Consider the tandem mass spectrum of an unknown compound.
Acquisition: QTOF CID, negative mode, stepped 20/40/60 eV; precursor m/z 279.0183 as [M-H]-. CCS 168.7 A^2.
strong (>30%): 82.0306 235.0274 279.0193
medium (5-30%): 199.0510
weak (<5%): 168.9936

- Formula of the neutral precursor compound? C12H9ClN2O4
- Inferred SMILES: Cc1cc(C(=O)Nc2cc(Cl)cc(C(=O)O)c2)no1
